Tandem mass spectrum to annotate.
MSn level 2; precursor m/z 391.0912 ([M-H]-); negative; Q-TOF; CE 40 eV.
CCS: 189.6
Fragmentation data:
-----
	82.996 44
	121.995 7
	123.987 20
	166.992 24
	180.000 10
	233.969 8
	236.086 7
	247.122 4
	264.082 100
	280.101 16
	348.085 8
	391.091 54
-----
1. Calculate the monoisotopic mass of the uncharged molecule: 392.0977
2. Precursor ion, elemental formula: C17H19N4O3S2-
3. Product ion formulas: 264.082 C12H14N3O2S-; 180.000 C7H4N2O2S-; 166.992 C6H3N2O2S-; 123.987 C5H2NOS-; 82.996 C4H3S-
4. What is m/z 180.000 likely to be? C7H4N2O2S-
5. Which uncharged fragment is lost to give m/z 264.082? C5H5NOS
6. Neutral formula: C17H20N4O3S2
7. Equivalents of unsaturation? 10
8. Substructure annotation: amide, tertiary amine, thiophene
9. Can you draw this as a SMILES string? NC(=O)CN1CCCN(C(=O)c2ccsc2NC(=O)c2cccs2)CC1
